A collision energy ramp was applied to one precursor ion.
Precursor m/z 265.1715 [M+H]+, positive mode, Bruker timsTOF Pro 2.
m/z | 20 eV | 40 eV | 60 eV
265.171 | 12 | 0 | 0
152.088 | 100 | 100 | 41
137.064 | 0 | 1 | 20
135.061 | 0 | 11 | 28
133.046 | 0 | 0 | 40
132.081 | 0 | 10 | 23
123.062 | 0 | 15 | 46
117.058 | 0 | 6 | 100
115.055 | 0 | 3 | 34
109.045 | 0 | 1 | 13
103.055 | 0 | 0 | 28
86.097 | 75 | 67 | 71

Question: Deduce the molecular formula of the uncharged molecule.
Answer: C15H21FN2O
Question: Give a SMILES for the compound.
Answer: CCCCC(N)C(=O)N1CCc2c(F)cccc2C1
